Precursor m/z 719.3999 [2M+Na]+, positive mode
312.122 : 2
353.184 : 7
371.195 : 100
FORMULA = C19H28N2O4
FRAGMENTS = 371.195 C19H28N2NaO4+; 353.184 C19H26N2NaO3+
GROUPS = amide, methoxy, benzene ring
SMILES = COc1cc(NC(=O)C2(CC(=O)NC(C)C)CCCC2)cc(OC)c1
INSTRUMENT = Bruker timsTOF Pro 2
COLLISION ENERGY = 60 eV
CCS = 261.5
